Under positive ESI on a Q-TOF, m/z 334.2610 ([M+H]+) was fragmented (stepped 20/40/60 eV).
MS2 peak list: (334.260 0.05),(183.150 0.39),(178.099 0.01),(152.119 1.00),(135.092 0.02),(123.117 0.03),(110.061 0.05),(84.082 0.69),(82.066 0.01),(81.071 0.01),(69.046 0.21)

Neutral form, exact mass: 333.2529. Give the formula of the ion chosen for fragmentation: C18H32N5O+. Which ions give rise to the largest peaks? 183.150 C10H19N2O+; 152.119 C8H14N3+; 110.061 C6H8NO+; 84.082 C5H10N+; 69.046 C3H5N2+. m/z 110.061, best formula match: C6H8NO+. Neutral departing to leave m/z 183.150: C8H13N3. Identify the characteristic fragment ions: 84.082 = tetrahydropyridinium (piperidine type). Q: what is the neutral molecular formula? C18H31N5O. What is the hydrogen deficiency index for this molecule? 6. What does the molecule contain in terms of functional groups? secondary amine, urea, piperidine, imidazole. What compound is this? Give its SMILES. CC1(C)CC(NC(=O)N2CCCCC2c2ncc[nH]2)CC(C)(C)N1. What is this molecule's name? 2-(1H-imidazol-2-yl)-N-(2,2,6,6-tetramethylpiperidin-4-yl)piperidine-1-carboxamide.
